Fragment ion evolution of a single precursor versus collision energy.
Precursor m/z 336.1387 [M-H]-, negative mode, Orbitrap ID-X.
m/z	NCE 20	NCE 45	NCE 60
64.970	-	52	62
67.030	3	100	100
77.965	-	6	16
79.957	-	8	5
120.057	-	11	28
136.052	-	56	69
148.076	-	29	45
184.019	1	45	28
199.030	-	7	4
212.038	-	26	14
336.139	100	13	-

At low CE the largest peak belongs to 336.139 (C16H22N3O3S-); by high CE, 67.030 (C3H3N2-) is largest.
Note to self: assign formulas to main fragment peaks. 212.038 C9H10NO3S-, 77.965 NO2S-, 67.030 C3H3N2-, 64.970 HO2S-
Give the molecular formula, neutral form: C16H23N3O3S
What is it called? 4-ethoxy-N-[3-(1H-imidazol-1-yl)propyl]-2,3-dimethylbenzene-1-sulfonamide
2D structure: c1(C)c(OCC)ccc(S(=O)(=O)NCCCn2ccnc2)c1C
